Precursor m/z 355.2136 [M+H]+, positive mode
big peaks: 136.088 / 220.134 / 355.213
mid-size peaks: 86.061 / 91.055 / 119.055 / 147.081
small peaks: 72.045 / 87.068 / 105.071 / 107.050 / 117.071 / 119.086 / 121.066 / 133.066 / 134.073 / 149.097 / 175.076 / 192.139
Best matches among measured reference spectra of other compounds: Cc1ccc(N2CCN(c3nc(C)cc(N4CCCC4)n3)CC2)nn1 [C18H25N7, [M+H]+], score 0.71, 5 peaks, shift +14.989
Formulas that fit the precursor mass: C20H26N4O2 (+2.1 ppm), C20H34OS2 (+3.4 ppm), C14H28F2N4O4 (-4.3 ppm); 39 CHNOPSFCl formulas within 10 ppm
What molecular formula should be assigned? C20H26N4O2
Which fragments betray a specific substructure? 91.055 = benzyl/tropylium
In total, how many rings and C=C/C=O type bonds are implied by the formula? 10
What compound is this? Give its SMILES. CCC(Nc1ccnc(C2CC2)n1)c1ccccc1OCC(=O)N(C)C
Instrument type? Bruker timsTOF Pro 2
CE: stepped 20/40/60 eV
Collision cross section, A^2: 190.6
